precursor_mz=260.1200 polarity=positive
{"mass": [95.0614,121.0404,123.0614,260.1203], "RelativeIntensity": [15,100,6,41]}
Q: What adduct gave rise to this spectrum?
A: [M+H]+
Q: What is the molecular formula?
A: C14H14FN3O
Q: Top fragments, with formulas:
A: 123.0614 C8H8F+; 121.0404 C6H5N2O+
Q: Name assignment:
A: 1-[1-(3-fluorophenyl)ethyl]-3-(pyridin-3-yl)urea
Q: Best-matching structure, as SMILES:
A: CC(NC(=O)Nc1cccnc1)c1cccc(F)c1
Q: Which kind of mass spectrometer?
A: Bruker timsTOF Pro 2
Q: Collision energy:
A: 20 eV
Q: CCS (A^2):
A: 162.5
